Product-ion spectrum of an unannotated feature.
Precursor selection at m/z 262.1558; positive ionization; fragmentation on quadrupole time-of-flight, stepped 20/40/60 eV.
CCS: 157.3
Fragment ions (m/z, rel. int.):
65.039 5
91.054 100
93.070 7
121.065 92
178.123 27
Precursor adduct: [M+H]+. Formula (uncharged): C14H19N3O2. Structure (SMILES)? COc1ccccc1CN(C)C(C)c1nc(C)no1.
